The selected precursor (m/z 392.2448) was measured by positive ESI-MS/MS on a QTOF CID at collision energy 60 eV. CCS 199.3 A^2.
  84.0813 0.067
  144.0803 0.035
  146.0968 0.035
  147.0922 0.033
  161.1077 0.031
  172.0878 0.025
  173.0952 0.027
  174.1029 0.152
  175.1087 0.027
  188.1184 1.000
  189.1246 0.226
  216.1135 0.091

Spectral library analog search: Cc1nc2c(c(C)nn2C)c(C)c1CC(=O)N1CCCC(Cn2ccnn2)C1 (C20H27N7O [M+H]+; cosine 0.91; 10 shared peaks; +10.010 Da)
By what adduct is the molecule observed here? [M+H]+
Which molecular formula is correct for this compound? C23H29N5O
For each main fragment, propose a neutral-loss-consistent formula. 216.1135 C12H14N3O+, 188.1184 C11H14N3+, 174.1029 C10H12N3+, 161.1077 C10H13N2+, 147.0922 C9H11N2+, 146.0968 C10H12N+, 144.0803 C10H10N+, 84.0813 C5H10N+
Substructure-indicative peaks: 84.0813 = tetrahydropyridinium (piperidine type)
Rings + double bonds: 12
2D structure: Cc1nc2c(c(C)nn2C)c(C)c1CC(=O)N1CCCC(Nc2ccccc2)C1
